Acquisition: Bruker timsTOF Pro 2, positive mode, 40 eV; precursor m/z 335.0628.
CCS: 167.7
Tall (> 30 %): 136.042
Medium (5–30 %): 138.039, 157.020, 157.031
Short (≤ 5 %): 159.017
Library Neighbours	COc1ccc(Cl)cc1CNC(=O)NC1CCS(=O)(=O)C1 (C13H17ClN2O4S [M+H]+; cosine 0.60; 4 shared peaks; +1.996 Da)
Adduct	[M+H]+
Formula	C13H16ClFN2O3S
Fragments	136.042 C4H10NO2S+
Smiles	O=C(NCCc1c(F)cccc1Cl)N1CCS(=O)(=O)CC1
